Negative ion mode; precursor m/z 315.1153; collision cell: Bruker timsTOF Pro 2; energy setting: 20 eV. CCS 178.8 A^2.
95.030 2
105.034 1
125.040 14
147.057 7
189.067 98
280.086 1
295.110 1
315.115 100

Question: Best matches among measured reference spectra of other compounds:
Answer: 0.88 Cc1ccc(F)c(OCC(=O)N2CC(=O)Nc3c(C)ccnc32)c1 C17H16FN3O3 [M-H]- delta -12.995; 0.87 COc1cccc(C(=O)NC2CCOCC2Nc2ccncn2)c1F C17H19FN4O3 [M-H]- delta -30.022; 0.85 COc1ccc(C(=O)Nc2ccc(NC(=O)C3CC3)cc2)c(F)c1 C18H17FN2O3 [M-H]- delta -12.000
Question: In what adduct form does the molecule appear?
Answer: [M-H]-
Question: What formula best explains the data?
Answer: C17H17FN2O3
Question: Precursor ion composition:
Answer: C17H16FN2O3-
Question: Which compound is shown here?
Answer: N-(3-acetamido-2-methylphenyl)-2-fluoro-3-methoxybenzamide
Question: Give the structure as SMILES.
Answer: COc1cccc(C(=O)Nc2cccc(NC(C)=O)c2C)c1F
